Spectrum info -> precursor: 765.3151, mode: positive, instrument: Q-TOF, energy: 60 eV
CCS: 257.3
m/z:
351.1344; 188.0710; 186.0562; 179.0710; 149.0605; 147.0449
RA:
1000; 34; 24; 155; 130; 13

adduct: [2M+H]+
formula: C21H22N2O5
fragments: 351.1344 C20H19N2O4+; 188.0710 C11H10NO2+; 179.0710 C10H11O3+; 149.0605 C9H9O2+
smiles: COC(=O)c1cc(CNC(=O)c2cccc(N3CCCC3=O)c2)ccc1OC
